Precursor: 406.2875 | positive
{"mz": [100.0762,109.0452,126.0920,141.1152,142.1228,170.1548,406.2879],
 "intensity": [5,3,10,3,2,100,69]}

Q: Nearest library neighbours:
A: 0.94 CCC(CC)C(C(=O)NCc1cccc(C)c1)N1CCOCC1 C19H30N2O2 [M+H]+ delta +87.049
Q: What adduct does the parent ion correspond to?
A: [M+H]+
Q: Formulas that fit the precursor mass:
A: C23H36FN3O2 (+2.6 ppm), C18H37ClFN7 (+4.7 ppm), C20H40FN3O2S (-5.7 ppm), C16H33F2N9O (+6.4 ppm), C18H39N5O3S (+7.1 ppm); 25 CHNOPSFCl formulas within 10 ppm
Q: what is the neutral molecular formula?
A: C23H36FN3O2
Q: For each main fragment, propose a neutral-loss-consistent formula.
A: 170.1548 C10H20NO+; 126.0920 C7H12NO+; 109.0452 C7H6F+; 100.0762 C5H10NO+
Q: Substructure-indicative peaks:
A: 109.0452 = fluorobenzyl; 100.0762 = methylene-morpholinium
Q: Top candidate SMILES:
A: CCC(CC)C(C(=O)NC1CCN(Cc2ccc(F)cc2)CC1)N1CCOCC1
Q: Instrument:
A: Bruker timsTOF Pro 2
Q: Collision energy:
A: stepped 20/40/60 eV
Q: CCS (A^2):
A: 199.3
